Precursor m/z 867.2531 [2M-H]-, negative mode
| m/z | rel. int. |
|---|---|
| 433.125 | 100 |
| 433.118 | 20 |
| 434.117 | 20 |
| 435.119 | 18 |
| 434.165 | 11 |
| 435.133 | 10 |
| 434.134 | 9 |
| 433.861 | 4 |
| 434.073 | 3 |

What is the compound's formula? C21H23FN2O5S
MS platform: Bruker timsTOF Pro 2
Collision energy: 20 eV
CCS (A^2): 276.7
